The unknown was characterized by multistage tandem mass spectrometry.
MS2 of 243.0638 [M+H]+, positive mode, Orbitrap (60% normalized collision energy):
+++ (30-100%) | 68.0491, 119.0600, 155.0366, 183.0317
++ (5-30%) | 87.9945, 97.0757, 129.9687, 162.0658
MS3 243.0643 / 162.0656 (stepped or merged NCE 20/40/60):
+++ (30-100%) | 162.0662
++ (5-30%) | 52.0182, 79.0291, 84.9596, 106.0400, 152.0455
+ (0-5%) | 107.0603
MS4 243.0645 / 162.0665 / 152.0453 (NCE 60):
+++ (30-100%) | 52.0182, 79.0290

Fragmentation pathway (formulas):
C9H12ClN4O2+, minus CH4ClNO gives C8H8N3O+
formula	C9H11ClN4O2
class	Organoheterocyclic compounds > Diazines > Pyrimidines and pyrimidine derivatives
smiles	N=C1CCCN1Cc1nc(O)nc(O)c1Cl
name	Tipiracil
